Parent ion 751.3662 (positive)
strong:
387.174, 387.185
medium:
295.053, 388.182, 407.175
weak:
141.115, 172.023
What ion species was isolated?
[2M+Na]+
Elemental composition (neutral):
C21H24N4O2
Report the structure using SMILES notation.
CCN(CCNC(=O)c1ccc(-c2nnc(C)o2)cc1)c1ccccc1C
Instrument:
Bruker timsTOF Pro 2
Which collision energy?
20/40/60 eV combined
